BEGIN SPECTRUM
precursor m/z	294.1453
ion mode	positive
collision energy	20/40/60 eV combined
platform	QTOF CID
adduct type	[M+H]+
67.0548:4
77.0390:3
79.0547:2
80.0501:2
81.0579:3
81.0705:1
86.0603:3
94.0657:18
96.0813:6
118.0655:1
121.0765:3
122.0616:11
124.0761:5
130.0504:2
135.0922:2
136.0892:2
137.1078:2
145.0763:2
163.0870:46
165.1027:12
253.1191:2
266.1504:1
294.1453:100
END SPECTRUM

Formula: C14H19N3O4
Smiles: Cc1ncc(C(=O)N2CCOC(C(=O)O)C2)c(C(C)C)n1
